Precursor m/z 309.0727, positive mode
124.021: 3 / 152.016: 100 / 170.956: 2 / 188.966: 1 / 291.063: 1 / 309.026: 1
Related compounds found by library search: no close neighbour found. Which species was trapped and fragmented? [M+H]+. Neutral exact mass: 308.0653. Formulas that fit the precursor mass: C14H16N2O2S2 (+0.3 ppm), C12H10F2N6S (-0.5 ppm), C6H18ClFN6OS2 (-0.6 ppm), C9H8F4N6O2 (+3.0 ppm), C11H14F6OS (-5.0 ppm); 38 CHNOPSFCl formulas within 5 ppm. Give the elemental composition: C14H16N2O2S2. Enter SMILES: CSc1ncccc1C(=O)NCC(C)(O)c1cccs1. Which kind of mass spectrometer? Orbitrap ID-X. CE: NCE 30.
